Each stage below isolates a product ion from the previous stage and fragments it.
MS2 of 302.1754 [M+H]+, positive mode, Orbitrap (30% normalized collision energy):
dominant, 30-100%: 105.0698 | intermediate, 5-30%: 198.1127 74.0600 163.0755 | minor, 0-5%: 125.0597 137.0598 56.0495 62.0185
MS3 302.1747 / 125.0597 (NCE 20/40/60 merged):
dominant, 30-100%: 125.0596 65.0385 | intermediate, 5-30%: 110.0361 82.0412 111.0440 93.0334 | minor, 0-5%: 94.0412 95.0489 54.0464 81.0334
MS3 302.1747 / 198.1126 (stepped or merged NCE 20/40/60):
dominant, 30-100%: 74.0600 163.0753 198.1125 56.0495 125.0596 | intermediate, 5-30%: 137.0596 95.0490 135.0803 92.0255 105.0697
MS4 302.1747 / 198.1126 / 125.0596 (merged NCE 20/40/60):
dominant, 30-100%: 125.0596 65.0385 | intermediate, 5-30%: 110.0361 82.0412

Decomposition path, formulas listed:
C18H24NO3+, minus C11H15NO gives C7H9O2+
C18H24NO3+, minus C8H8 gives C10H16NO3+, minus C3H7NO gives C7H9O2+
FORMULA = C18H23NO3
SMILES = c1ccccc1C(C)NCC(O)COc1cccc(OC)c1
